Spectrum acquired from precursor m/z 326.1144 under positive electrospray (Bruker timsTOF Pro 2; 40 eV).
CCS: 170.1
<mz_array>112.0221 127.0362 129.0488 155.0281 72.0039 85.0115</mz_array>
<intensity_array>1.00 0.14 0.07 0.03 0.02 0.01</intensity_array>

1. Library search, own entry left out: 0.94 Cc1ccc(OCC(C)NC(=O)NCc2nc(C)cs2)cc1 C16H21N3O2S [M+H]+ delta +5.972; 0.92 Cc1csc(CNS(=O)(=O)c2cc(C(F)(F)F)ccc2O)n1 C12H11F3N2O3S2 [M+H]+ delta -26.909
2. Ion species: [M+H]+
3. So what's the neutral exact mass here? 325.1060
4. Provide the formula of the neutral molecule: C15H17F2N3OS
5. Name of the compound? 1-[1-(2,6-difluorophenyl)propan-2-yl]-3-[(4-methyl-1,3-thiazol-2-yl)methyl]urea
6. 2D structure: Cc1csc(CNC(=O)NC(C)Cc2c(F)cccc2F)n1
